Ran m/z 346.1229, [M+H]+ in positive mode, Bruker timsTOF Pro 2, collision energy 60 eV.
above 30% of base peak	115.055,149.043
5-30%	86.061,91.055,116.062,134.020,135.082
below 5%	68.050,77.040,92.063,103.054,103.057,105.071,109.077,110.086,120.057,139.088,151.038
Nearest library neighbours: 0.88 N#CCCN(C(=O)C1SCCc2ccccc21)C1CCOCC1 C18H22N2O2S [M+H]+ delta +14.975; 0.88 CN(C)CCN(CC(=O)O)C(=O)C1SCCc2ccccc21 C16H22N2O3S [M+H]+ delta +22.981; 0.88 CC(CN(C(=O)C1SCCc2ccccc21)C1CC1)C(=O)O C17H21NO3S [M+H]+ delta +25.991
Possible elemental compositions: C17H19N3O3S (+2.6 ppm), C9H15F4N7O3 (-4.7 ppm), C14H17F2N3O5 (+5.8 ppm), C12H17F2N7OS (-7.9 ppm); 73 CHNOPSFCl formulas within 10 ppm
Which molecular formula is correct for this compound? C17H19N3O3S
Structure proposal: Cc1noc(C2CC(O)CN2C(=O)C2SCCc3ccccc32)n1
